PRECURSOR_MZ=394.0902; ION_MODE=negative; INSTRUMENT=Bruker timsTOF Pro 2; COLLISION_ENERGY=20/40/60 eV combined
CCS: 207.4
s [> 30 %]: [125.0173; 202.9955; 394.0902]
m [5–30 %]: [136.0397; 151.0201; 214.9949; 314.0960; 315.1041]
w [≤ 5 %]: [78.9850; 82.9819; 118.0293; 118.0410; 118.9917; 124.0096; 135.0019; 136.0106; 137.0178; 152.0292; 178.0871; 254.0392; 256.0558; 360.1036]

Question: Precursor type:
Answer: [M-H]-
Question: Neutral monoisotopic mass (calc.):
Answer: 395.0973
Question: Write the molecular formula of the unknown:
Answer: C17H21N3O4S2
Question: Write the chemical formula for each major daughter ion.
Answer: 315.1041 C16H17N3O2S-, 314.0960 C16H16N3O2S-, 214.9949 C7H7N2O2S2-, 202.9955 C6H7N2O2S2-, 136.0397 C7H6NO2-, 135.0019 C6H3N2S-, 125.0173 C5H5N2S-
Question: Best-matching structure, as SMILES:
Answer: CC(C)Oc1ccccc1C(=O)N1CCc2nc(NS(C)(=O)=O)sc2C1
